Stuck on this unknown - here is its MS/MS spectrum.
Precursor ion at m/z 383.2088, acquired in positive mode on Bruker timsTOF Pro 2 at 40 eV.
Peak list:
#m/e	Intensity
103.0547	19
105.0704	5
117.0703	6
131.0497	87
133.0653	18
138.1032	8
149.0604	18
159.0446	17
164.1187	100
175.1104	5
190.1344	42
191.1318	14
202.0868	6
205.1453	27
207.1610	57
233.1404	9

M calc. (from [M+H]+): 383.2088 - 1.0073 = 382.2015 Da
There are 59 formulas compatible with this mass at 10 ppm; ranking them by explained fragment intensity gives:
C18H27FN4O4 -0.3 ppm, 100%
C14H26N10OS +0.9 ppm, 100%
C21H26N4O3 +2.7 ppm, 100%
Parsimony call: C21H26N4O3 (+2.7 ppm, RDBE 11) beats C18H27FN4O4, which covers the fragments equally but needs more heteroatom kinds.
Going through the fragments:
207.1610 C11H19N4+, loss of C10H8O3
205.1453 C11H17N4+, loss of C10H10O3
190.1344 C11H16N3+, loss of C10H11NO3
164.1187 C9H14N3+, loss of C12H13NO3
149.0604 C9H9O2+, loss of C12H18N4O
131.0497 C9H7O+, loss of C12H20N4O2
103.0547 C8H7+, loss of C13H20N4O3
Parts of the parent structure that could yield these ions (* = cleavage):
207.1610 *N1CCN(c2nccc(C(C)C)n2)CC1
205.1453 *N1CCN(c2nccc(C(C)C)n2)CC1
190.1344 *CCN(CC*)c1nccc(C(C)C)n1
149.0604 *CCc1ccccc1C(=O)O
Correct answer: c1(CCC(=O)N2CCN(c3nccc(C(C)C)n3)CC2)ccccc1C(=O)O with formula C21H26N4O3
